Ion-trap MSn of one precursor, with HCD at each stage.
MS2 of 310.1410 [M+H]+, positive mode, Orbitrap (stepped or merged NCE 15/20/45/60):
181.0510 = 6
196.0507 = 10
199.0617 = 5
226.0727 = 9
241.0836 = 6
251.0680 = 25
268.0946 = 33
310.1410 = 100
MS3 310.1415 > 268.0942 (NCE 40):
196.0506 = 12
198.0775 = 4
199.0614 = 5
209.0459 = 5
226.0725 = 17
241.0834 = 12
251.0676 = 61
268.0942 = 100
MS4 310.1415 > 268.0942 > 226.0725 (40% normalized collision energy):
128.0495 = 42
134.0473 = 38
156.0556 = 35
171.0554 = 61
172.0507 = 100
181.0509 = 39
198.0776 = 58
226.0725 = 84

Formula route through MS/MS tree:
C15H16N7O+ -(C3H6)-> C12H10N7O+ -(CH2N2)-> C11H8N5O+
{"formula": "C15H15N7O", "class": "Benzoxazoles", "smiles": "CC(C)n1nc(-c2ccc3oc(N)nc3c2)c2c(N)ncnc21", "name": "Sapanisertib"}
